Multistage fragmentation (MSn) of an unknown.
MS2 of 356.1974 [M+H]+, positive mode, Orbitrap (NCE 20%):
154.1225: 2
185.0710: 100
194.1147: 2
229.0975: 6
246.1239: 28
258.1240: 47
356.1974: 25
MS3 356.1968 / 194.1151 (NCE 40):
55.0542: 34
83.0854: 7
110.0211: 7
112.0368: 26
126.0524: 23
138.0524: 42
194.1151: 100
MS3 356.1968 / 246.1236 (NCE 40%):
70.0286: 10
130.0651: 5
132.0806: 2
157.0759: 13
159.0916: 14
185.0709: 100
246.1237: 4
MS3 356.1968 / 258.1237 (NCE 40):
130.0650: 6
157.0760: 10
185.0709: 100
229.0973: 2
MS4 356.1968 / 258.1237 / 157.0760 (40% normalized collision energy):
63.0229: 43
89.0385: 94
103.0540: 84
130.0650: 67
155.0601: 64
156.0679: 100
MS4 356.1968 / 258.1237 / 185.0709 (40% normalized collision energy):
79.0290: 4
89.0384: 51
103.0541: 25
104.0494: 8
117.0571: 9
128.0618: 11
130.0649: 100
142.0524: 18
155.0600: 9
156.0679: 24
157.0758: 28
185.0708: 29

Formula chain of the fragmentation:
C20H26N3O3+, minus C7H10O gives C13H16N3O2+
C20H26N3O3+, minus C6H10O gives C14H16N3O2+, minus C4H7NO2 gives C10H9N2+
C20H26N3O3+, minus C6H10O gives C14H16N3O2+, minus C3H7NO gives C11H9N2O+
Composition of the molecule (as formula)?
C20H25N3O3
Structure, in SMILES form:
Cc1cc(C(=O)N2CCOC3(CCOCC3)CC2)ccc1-n1cccn1
Compound:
10-[3-methyl-4-(1H-pyrazol-1-yl)benzoyl]-3,7-dioxa-10-azaspiro[5.6]dodecane
